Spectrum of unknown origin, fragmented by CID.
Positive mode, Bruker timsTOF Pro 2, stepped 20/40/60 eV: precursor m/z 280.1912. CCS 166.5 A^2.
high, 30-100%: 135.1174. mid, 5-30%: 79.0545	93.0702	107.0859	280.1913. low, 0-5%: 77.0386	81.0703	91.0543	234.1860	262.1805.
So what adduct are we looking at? [M+H]+. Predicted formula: C16H25NO3. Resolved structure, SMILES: CC(C)C(NC(=O)C12CC3CC(CC(C3)C1)C2)C(=O)O. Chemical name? 2-[(adamantan-1-yl)formamido]-3-methylbutanoic acid.
